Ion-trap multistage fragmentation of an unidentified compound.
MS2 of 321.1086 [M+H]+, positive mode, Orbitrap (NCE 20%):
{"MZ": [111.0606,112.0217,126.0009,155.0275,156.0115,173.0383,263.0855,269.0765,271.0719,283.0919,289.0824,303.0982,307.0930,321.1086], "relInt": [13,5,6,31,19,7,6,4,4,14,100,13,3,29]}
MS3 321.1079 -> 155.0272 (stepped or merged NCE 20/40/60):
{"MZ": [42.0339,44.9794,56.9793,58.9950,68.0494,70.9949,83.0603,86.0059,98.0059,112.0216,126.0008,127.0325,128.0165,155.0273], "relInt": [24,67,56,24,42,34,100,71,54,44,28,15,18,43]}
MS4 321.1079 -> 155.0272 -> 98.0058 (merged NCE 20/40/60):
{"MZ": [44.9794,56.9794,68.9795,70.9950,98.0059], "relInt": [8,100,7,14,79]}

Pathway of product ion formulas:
C13H19F2N2O3S+ -(C7H12F2O2)-> C6H7N2OS+ -(C2H3NO)-> C4H4NS+
FORMULA: C13H18F2N2O3S
SMILES: COCc1ncc(C(=O)NCC2(O)CCC(F)(F)CC2)s1
